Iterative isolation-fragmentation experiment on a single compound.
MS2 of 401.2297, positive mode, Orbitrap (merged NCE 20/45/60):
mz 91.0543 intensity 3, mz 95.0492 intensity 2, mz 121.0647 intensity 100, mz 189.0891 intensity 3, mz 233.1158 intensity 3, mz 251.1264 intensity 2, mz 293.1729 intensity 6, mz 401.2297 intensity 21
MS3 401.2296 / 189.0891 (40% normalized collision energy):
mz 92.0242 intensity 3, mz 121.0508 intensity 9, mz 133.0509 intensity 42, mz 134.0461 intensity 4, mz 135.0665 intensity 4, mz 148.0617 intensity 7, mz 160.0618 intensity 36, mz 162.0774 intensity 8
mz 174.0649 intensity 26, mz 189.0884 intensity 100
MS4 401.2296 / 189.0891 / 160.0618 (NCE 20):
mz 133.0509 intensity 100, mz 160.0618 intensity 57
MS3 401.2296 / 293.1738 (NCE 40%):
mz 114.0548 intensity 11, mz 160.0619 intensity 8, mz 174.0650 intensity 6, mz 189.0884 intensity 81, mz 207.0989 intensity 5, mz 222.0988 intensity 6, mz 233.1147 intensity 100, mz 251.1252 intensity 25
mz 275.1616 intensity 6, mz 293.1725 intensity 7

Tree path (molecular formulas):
C20H29N6O3+, minus C12H20O3 gives C8H9N6+, minus CH3N gives C7H6N5+
C20H29N6O3+, minus C7H8O gives C13H21N6O2+
{"adduct": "[M+H]+", "formula": "C20H28N6O3", "class": "Imidazopyrimidines / Purines and purine derivatives", "smiles": "COc1ccc(CNc2nc(N(CCO)CCO)nc3c2ncn3C(C)C)cc1"}
